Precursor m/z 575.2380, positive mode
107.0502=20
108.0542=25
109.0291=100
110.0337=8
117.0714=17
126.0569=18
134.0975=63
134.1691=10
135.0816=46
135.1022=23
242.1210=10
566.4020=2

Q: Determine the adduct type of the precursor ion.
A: [2M+H]+
Q: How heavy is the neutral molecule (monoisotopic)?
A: 287.1158
Q: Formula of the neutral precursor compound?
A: C16H17NO4
Q: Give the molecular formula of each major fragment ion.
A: 135.0816 C9H11O+, 134.0975 C9H12N+, 126.0569 C6H8NO2+, 117.0714 C9H9+, 109.0291 C6H5O2+, 107.0502 C7H7O+
Q: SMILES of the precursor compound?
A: c1cccc(C(CC)(NC(=O)c2coc(C)c2)C(=O)O)c1
Q: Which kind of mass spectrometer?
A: Bruker timsTOF Pro 2
Q: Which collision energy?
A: 60 eV
Q: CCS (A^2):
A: 235.4
